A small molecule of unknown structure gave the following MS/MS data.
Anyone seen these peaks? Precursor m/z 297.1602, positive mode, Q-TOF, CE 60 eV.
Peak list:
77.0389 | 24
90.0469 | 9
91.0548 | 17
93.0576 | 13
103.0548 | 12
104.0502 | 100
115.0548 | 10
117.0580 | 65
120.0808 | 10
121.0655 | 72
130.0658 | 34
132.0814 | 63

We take [M+H]+, so the intact neutral weighs 297.1602 - 1.0073 = 296.1529 Da.
Mass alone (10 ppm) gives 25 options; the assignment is C18H20N2O2, error +1.5 ppm, RDBE 10.
Formulas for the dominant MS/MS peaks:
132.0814 C9H10N+, loss of C9H11NO2
130.0658 C9H8N+, loss of C9H13NO2
121.0655 C8H9O+, loss of C10H12N2O; methoxybenzyl
117.0580 C8H7N+, loss of C10H14NO2
104.0502 C7H6N+, loss of C11H15NO2
103.0548 C8H7+, loss of C10H14N2O2
93.0576 C6H7N+, loss of C12H14NO2
91.0548 C7H7+, loss of C11H14N2O2; benzyl/tropylium
77.0389 C6H5+, loss of C12H16N2O2; phenyl
Conclusion: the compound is COc1ccc(CC(=O)NCC2(c3ccncc3)CC2)cc1, formula C18H20N2O2.
